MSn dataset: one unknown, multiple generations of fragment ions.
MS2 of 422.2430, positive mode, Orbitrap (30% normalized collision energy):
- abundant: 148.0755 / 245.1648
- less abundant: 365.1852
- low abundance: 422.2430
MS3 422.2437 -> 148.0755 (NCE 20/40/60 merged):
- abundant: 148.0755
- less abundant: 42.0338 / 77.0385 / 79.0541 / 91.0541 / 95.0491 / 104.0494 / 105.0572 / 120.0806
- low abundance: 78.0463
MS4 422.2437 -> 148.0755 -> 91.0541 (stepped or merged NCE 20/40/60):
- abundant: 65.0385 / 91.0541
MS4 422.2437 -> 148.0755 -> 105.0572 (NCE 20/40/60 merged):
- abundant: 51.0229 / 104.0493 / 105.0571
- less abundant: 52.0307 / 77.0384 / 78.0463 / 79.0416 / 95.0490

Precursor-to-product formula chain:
C25H32N3O3+ -(C16H22N2O2)-> C9H10NO+ -(C2H3NO)-> C7H7+
C25H32N3O3+ -(C16H22N2O2)-> C9H10NO+ -(C2H3O)-> C7H7N+
Adduct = [M+H]+
Formula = C25H31N3O3
Smiles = c1(OCC2CCCN(C(=O)c3ccc(N(C)C)cc3)C2)ccc(C(=O)NC2CC2)cc1
Name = N-CYCLOPROPYL-4-({1-[4-(DIMETHYLAMINO)BENZOYL]PIPERIDIN-3-YL}METHOXY)BENZAMIDE
